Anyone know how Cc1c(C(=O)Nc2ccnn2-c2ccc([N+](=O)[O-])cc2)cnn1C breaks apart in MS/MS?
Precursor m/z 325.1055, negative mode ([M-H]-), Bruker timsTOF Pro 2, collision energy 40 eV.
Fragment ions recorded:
m/z 325.1035(6) = C15H13N6O3-,229.0366(5) = C10H5N4O3-,203.0568(9) = C9H7N4O2-,202.0493(37),186.0307(8) = C9H4N3O2-,172.0515(38) = C9H6N3O-,145.0408(8),138.0197(100),137.0360(12),118.0302(10),108.0209(15) = C4H2N3O-,95.0613(5) = C5H7N2-.
Collision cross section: 176.6
